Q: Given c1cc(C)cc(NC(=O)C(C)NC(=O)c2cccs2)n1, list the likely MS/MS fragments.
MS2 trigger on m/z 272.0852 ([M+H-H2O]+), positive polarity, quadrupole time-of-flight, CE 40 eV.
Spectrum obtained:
65.037	27
92.049	999	C6H6N+
163.034	59
201.037	71
201.050	437
203.046	114
